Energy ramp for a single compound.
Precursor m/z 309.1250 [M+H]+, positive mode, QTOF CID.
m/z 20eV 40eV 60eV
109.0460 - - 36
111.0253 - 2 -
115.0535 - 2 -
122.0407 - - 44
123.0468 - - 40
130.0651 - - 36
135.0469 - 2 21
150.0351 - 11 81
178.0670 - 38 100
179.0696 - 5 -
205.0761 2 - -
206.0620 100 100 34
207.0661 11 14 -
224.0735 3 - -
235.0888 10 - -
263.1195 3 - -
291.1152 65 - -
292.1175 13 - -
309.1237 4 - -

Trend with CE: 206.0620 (C11H9FNO2+) dominant early, 178.0670 (C10H9FNO+) dominant late.
formula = C15H17FN2O4
smiles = c1cc(F)c(C(=O)NCC(C)C(=O)O)cc1N1CCCC1=O
